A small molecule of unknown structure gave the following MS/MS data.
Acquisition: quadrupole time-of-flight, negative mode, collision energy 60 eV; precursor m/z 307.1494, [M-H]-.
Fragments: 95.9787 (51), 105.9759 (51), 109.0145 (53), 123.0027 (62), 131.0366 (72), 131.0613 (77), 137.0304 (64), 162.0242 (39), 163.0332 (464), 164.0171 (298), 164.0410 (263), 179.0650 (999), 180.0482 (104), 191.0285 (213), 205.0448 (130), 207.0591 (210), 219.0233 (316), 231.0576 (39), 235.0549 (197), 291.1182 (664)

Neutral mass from [M-H]-: 307.1494 + 1.0073 = 308.1567 Da.
27 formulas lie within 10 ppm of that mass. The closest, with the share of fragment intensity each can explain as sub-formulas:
C16H24N2O2S +2.7 ppm, 95%
C14H26FO4P +4.6 ppm, 82%
C13H22F2N2O4 +6.2 ppm, 84%
Note: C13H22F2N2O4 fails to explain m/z 105.9759, but C16H24N2O2S accounts for it as C5NS-.
Taking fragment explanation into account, C16H24N2O2S ranks highest (+2.7 ppm; RDBE 6).
Top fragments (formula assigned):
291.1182 C15H19N2O2S-, loss of CH4
235.0549 C11H11N2O2S-, loss of C5H12
207.0591 C10H11N2OS-, loss of C6H12O
191.0285 C9H7N2OS-, loss of C7H16O
179.0650 C9H11N2S-, loss of C7H12O2
164.0410 C8H8N2S-, loss of C8H15O2
163.0332 C8H7N2S-, loss of C8H16O2
Substructures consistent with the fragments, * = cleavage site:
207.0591 *C(=O)Nc1cc(C(C)(C)C)sc1C#N
179.0650 *Nc1cc(C(C)(C)C)sc1C#N
Structure: CCC(C)C(OC)C(=O)Nc1cc(C(C)(C)C)sc1C#N (C16H24N2O2S).
